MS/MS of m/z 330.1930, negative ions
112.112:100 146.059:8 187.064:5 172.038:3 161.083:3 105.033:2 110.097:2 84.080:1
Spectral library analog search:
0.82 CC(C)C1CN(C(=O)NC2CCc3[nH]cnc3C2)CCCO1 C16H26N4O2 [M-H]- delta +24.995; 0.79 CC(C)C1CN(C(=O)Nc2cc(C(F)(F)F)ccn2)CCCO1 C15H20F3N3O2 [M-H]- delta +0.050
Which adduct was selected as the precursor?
[M-H]-
Write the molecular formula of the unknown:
C17H25N5O2
Q: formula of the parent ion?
C17H24N5O2-
What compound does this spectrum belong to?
N-{1,3-dimethyl-1H-pyrazolo[3,4-b]pyridin-5-yl}-2-(propan-2-yl)-1,4-oxazepane-4-carboxamide
Give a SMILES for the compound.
c1c(NC(=O)N2CCCOC(C(C)C)C2)cnc2c1c(C)nn2C
MS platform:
Bruker timsTOF Pro 2
CE:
40 eV
Collision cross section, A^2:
198.0
